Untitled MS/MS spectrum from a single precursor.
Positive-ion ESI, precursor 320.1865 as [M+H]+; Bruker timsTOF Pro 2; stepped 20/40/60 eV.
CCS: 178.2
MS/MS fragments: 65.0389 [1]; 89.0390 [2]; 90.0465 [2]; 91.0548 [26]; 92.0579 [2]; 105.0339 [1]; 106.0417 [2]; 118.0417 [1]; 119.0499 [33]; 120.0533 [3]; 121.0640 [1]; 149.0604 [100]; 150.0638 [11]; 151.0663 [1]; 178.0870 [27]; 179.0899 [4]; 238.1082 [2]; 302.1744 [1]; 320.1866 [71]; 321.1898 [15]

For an [M+H]+ ion, the uncharged species has mass 320.1865 - 1.0073 = 319.1792 Da.
Mass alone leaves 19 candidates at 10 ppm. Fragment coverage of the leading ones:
C18H25NO4 +2.7 ppm, 84%
C16H22FN5O -5.1 ppm, 29%
C18H26ClN3 -7.2 ppm, 27%
The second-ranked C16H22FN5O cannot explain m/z 149.0604, whereas C18H25NO4 assigns it as C9H9O2+.
Best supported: C18H25NO4, mass error +2.7 ppm, RDBE 7.
Reading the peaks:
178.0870 C10H12NO2+, loss of C8H14O2
149.0604 C9H9O2+, loss of C9H17NO2
119.0499 C8H7O+, loss of C10H19NO3
91.0548 C7H7+, loss of C11H19NO4; benzyl/tropylium
Assign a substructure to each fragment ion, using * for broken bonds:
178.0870 *CN(*)Cc1cccc(C(=O)OC)c1
149.0604 *Cc1cccc(C(=O)OC)c1
119.0499 *Cc1cccc(C(*)=O)c1
91.0548 *Cc1cccc(*)c1
So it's COC(=O)c1cccc(CN2CC(O)C(O)CC23CCCC3)c1, which fits C18H25NO4.
